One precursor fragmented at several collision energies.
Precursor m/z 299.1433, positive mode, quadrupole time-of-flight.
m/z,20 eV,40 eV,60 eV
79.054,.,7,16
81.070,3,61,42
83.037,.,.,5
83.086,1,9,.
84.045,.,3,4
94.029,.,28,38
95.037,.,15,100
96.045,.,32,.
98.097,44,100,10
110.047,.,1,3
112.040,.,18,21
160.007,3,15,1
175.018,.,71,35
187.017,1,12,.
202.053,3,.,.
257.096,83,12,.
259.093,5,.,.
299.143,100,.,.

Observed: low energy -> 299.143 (C14H23N2O3S+) base peak; high energy -> 95.037 (C5H5NO+) base peak.
Q: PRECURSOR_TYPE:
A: [M+H]+
Q: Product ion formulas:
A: 257.096 C11H17N2O3S+; 187.017 C6H7N2O3S+; 160.007 C5H6NO3S+; 98.097 C6H12N+; 96.045 C5H6NO+; 95.037 C5H5NO+; 94.029 C5H4NO+; 81.070 C6H9+
Q: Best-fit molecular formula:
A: C14H22N2O3S
Q: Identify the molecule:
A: 3-[(2,2-dimethylpyrrolidin-1-yl)sulfonyl]-5-(propan-2-yloxy)pyridine
Q: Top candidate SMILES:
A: CC(C)Oc1cncc(S(=O)(=O)N2CCCC2(C)C)c1
